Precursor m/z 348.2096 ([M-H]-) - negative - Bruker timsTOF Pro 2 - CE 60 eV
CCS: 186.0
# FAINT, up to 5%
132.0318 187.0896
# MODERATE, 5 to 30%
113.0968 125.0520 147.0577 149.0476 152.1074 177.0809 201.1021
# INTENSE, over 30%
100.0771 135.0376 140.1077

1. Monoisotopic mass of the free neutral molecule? 349.2166
2. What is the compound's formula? C19H28FN3O2
3. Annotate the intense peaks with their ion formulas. 140.1077 C8H14NO-; 135.0376 C7H4FN2-; 125.0520 C6H6FN2-; 113.0968 C7H13O-; 100.0771 C5H10NO-
4. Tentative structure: c1ccc(N2CCCC2)c(NC(=O)CCCNC(=O)C(C)(C)C)c1F
